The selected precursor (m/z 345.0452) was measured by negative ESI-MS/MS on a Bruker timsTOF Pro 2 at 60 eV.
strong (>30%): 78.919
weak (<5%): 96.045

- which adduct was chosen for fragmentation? [M-H]-
- Exact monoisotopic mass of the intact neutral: 346.0528
- Best-fit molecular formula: C13H19BrN2O4
- Peak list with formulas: 78.919 Br-
- Which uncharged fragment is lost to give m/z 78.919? C13H18N2O4
- Any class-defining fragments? 78.919 = bromide
- What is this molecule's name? 5-bromo-N-{[(3S,5R)-3-(hydroxymethyl)-4,5-dimethylmorpholin-3-yl]methyl}furan-3-carboxamide
- Molecular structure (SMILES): CC1COCC(CO)(CNC(=O)c2coc(Br)c2)N1C
